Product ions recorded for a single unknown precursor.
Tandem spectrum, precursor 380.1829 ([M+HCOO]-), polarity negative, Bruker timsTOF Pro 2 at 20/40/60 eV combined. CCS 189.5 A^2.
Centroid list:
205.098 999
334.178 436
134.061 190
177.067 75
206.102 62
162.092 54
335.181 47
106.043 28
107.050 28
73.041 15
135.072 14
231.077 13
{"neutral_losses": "CH2O2 (formic acid from the adduct) to 334.178", "formula": "C17H25N3O4", "smiles": "CCC(COC)NC(=O)NCC(=O)NC1CCOc2ccccc21"}
